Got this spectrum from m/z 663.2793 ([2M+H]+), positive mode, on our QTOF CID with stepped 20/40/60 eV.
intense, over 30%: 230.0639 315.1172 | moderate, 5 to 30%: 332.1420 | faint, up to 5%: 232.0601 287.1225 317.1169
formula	C17H21N3O2S
smiles	c1cccn1-c1sc2c(c1C(=O)N(C)C(C)C(N)=O)CCCC2
